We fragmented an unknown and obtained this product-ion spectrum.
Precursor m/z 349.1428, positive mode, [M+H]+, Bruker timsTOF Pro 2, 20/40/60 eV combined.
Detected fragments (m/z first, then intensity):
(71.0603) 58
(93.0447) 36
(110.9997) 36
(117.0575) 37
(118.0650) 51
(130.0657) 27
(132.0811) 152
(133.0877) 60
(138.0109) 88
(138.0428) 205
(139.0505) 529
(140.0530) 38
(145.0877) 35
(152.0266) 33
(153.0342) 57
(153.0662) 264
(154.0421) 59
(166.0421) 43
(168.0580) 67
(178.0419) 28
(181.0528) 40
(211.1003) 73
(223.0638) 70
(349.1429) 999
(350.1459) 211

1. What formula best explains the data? C17H21ClN4O2
2. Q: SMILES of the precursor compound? c1(OC)c(C(=O)N2CCN(c3ccc(Cl)cc3)CC2)c(C)nn1C
